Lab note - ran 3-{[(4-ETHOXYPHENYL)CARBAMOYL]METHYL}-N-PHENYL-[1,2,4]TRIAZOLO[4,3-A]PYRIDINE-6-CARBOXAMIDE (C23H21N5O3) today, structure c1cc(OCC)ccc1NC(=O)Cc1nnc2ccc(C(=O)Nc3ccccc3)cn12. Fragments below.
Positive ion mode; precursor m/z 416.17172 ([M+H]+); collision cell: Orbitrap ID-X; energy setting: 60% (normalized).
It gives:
+, ≤ 5 %: m/z 223.09799 [C13H11N4+], 181.04840, 251.09293 [C14H11N4O+], 197.07106, 132.04443 [C8H6NO+], 186.02998 [C9H4N3O2+], 241.10852 [C13H13N4O+], 105.04472
++, 5–30 %: m/z 279.08788 [C15H11N4O2+], 269.10343 [C14H13N4O2+], 149.05847, 138.09151 [C8H12NO+], 224.08208, 110.06008 [C6H8NO+]
+++, > 30 %: m/z 159.04282 [C8H5N3O+]
